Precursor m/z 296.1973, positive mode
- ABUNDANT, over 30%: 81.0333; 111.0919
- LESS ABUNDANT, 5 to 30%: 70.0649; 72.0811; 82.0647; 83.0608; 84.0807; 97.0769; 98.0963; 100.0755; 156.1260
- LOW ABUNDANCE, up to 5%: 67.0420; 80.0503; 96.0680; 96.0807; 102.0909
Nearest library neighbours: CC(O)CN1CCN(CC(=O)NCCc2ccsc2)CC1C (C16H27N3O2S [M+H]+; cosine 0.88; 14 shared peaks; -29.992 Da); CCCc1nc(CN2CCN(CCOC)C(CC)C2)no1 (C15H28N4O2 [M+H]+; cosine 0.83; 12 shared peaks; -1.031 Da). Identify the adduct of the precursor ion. [M+H]+. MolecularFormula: C15H25N3O3. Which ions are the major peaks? 111.0919 C6H11N2+, 82.0647 C5H8N+, 81.0333 C5H5O+. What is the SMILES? CC(O)CN1CCN(CC(=O)NCc2ccco2)CC1C. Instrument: Bruker timsTOF Pro 2. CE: 60 eV. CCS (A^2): 170.6.
